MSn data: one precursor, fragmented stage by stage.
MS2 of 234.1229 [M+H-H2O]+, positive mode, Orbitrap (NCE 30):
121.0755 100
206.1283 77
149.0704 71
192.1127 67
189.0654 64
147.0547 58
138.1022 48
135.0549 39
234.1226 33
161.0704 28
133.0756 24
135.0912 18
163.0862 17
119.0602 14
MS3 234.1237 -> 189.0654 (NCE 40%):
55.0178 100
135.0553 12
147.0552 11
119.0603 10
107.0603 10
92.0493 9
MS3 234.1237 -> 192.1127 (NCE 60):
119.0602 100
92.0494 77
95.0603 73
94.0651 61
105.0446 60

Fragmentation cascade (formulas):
C12H16N3O2+ -(C2H7N)-> C10H9N2O2+
C12H16N3O2+ -(C2H2O)-> C10H14N3O+
1. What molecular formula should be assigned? C12H17N3O3
2. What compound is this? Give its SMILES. CCN1C(=O)CCC(C(=O)O)C1c1cnn(C)c1
